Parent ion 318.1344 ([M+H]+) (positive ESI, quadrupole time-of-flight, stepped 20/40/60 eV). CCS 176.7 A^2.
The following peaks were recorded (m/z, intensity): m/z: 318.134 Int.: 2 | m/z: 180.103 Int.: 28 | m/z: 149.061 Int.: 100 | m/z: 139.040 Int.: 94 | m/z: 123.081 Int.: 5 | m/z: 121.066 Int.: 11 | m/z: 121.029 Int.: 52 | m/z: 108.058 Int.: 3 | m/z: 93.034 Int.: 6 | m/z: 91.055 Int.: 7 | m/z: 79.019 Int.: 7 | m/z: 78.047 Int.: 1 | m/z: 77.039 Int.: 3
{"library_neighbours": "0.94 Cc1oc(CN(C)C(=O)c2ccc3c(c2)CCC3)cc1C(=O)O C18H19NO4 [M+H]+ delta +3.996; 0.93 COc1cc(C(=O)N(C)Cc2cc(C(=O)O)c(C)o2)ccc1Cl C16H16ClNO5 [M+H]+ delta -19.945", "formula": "C17H19NO5", "precursor_ion": "C17H20NO5+", "rdbe": "9", "smiles": "COc1ccc(C(=O)N(C)Cc2cc(C(=O)O)c(C)o2)c(C)c1"}
